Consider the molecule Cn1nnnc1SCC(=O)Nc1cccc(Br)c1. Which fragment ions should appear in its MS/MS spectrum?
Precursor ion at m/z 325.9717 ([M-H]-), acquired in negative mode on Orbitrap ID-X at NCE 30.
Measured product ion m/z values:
(42.0093 14)
(55.0296 19)
(78.9184 4) [Br-]
(115.0080 100) [C2H3N4S-]
(162.0016 3) [C8H4NOS-]
(208.9481 3)
(226.9171 5) [C8H4BrOS-]
(251.9891 10)
